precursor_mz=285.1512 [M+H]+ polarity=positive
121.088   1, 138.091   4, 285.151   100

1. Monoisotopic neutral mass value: 284.1437
2. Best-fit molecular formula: C16H17FN4
3. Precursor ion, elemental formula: C16H18FN4+
4. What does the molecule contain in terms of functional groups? benzene ring; pyridine; imidazole; aryl fluoride
5. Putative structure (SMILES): c1cc(F)cc2c1nc(NCc1ccc(C)c(C)n1)n2C
6. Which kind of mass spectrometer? Orbitrap ID-X
7. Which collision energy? NCE 20%
